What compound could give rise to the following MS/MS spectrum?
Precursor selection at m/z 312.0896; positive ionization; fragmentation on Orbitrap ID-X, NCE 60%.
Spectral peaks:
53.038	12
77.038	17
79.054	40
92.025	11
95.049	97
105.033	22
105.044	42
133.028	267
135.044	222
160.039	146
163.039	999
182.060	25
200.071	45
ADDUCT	[M+H]+
FORMULA	C14H17NO5S
SMILES	COC(=O)c1ccccc1C(=O)N1CCC(S(C)(=O)=O)C1
